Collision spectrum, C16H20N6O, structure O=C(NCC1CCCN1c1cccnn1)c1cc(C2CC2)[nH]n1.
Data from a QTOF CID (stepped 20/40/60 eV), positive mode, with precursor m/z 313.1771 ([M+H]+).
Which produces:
313.1778|100 (C16H21N6O+)
162.1034|53 (C9H12N3+)
108.0564|22 (C5H6N3+)
135.0565|10 (C7H7N2O+)
134.0719|6 (C7H8N3+)
120.0568|6 (C6H6N3+)
81.0454|2 (C4H5N2+)
179.1300|2 (C9H15N4+)
CCS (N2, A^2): 177.3
